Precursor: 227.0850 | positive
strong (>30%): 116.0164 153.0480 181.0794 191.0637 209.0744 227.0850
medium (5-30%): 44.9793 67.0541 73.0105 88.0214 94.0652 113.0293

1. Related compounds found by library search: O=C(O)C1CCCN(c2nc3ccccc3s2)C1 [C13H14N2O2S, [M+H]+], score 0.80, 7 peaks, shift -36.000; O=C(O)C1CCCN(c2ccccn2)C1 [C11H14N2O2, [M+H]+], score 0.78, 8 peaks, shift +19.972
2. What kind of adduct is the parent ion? [M+H]+
3. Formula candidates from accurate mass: C10H14N2O2S (+0.6 ppm), C8H8F2N6 (-0.6 ppm), C9H16ClFO3 (+2.3 ppm), C8H16FO4P (+3.1 ppm), C7H15FN2O3S (-4.5 ppm); 8 CHNOPSFCl formulas within 5 ppm
4. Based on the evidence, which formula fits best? C10H14N2O2S
5. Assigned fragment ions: 209.0744 C10H13N2OS+; 181.0794 C9H13N2S+; 153.0480 C7H9N2S+
6. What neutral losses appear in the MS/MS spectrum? H2O (water) to 209.0744; CH2O2 (formic acid (or H2O + CO)) to 181.0794
7. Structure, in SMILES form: s1cc(C)nc1N1CCCC(C(=O)O)C1
8. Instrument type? Orbitrap ID-X, MSn scans merged into one pseudo-MS2
9. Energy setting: stepped or merged NCE 20/40/45/60
